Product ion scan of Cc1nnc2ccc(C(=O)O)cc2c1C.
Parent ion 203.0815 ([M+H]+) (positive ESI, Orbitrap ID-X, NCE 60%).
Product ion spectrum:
91.0543 : 100 | 117.0575 : 47 | 203.0818 : 23 C11H11N2O2+ | 159.0919 : 23 C10H11N2+ | 115.0544 : 19 | 157.0763 : 18 C10H9N2+ | 158.0840 : 17 C10H10N2+ | 116.0497 : 12 | 89.0387 : 11 | 128.0622 : 10 | 130.0653 : 9 | 65.0386 : 9 | 134.0603 : 9 | 116.0621 : 9 | 118.0653 : 9 | 103.0544 : 8 | 175.0869 : 8 C10H11N2O+ | 129.0700 : 6 | 95.0493 : 6 | 90.0465 : 5
